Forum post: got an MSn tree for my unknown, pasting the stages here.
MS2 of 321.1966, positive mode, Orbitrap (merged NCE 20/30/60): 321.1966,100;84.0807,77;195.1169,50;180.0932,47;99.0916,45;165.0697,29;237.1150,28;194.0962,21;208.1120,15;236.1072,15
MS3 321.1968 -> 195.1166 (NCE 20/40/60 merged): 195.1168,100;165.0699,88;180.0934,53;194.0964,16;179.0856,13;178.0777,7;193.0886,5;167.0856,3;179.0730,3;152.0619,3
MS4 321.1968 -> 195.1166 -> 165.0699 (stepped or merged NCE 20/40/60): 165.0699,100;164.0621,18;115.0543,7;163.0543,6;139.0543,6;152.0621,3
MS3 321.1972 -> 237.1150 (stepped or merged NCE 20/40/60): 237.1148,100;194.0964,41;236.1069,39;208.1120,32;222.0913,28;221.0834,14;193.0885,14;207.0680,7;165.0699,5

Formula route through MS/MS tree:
C21H25N2O+ -(C6H10N2O)-> C15H15+ -(C2H6)-> C13H9+
C21H25N2O+ -(C5H10N)-> C16H15NO+
Q: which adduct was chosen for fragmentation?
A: [M+H-H2O]+
Q: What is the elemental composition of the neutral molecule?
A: C21H26N2O2
Q: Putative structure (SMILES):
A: Cc1cccc(C(O)(C(=O)NN2CCCCC2)c2cccc(C)c2)c1
